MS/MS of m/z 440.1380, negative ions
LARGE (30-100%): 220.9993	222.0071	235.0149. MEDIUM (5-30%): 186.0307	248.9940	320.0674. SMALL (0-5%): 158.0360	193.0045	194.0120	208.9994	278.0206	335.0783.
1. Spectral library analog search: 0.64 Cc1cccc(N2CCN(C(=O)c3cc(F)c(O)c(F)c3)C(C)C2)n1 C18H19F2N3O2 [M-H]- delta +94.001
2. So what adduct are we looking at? [M-H]-
3. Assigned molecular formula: C23H24ClN3O4
4. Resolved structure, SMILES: Cc1c(CC(=O)N2CCN(CCc3ccccn3)CC2)c(=O)oc2cc(O)c(Cl)cc12
5. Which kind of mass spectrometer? Orbitrap ID-X
6. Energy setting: NCE 60
